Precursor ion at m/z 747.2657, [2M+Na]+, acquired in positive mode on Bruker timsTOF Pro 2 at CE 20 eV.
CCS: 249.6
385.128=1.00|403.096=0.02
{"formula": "C20H18N4O3"}
